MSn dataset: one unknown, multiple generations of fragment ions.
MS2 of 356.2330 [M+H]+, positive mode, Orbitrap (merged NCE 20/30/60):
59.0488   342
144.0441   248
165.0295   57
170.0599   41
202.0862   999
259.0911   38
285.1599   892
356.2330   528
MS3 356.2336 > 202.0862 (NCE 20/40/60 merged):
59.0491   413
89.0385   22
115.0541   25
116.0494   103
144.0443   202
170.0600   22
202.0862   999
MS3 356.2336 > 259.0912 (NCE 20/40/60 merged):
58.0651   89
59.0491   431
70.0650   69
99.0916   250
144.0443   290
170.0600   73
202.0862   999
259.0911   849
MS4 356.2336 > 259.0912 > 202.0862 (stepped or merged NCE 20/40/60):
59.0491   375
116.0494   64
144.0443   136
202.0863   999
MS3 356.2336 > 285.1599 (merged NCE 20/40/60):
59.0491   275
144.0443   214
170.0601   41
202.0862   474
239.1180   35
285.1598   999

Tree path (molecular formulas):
C21H30N3O2+ -(C9H18N2)-> C12H12NO2+
C21H30N3O2+ -(C4H9N)-> C17H21N2O2+
What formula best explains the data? C21H29N3O2
Annotation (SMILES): COCCn1cc(C(=O)N2CCCC2CN2CCCC2)c2ccccc21
